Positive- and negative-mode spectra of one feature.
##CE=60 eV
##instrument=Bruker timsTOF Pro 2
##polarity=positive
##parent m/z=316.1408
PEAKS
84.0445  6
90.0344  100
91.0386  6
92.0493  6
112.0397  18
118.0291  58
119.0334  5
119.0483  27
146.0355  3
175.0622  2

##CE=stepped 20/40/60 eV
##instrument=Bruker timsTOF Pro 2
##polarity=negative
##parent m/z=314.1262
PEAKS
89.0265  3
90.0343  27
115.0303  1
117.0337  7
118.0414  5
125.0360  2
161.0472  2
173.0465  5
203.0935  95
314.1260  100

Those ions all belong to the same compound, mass 315.1335 from 316.1408 as [M+H]+, 315.1335 from 314.1262 as [M-H]-.
Question: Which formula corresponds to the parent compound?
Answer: C15H17N5O3
Question: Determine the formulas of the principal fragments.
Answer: from the [M-H]- precursor, 203.0935 C10H11N4O-, 173.0465 C8H5N4O-, 118.0414 C6H4N3-, 90.0343 C6H4N-
Question: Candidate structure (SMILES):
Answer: c12ccc(C(=O)N(CCC)C3CC(=O)N(C)C3=O)cc1nn[nH]2
